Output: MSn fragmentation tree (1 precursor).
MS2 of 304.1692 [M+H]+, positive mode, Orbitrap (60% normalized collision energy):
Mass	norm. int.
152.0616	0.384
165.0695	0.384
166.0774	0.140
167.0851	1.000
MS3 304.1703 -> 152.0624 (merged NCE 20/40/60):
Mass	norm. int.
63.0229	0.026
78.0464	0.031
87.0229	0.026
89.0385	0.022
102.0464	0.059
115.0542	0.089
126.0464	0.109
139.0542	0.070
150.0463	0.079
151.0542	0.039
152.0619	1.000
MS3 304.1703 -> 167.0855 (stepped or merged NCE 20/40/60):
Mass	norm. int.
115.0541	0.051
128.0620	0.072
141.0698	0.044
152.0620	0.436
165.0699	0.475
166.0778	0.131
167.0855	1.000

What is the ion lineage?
C21H22NO+ -(C8H11NO)-> C13H11+
1. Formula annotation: C21H21NO
2. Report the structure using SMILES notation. COc1ccccc1CNC(c1ccccc1)c1ccccc1
